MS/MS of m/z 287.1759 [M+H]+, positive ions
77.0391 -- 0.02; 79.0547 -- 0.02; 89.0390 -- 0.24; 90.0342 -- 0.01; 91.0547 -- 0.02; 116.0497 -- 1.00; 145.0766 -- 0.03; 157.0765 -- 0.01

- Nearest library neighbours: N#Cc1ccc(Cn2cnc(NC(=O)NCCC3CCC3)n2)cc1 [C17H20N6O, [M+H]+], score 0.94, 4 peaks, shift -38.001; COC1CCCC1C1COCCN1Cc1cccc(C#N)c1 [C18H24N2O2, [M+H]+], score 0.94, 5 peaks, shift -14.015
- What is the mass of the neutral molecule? 286.1681
- Anyone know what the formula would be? C17H22N2O2
- Elemental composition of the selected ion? C17H23N2O2+
- Exercise: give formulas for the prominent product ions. 116.0497 C8H6N+, 89.0390 C7H5+
- Proposed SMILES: N#Cc1ccccc1CN1CCCC1C1COCCC1O
- Instrument: Bruker timsTOF Pro 2
- Which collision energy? 60 eV
- Collision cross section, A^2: 161.8
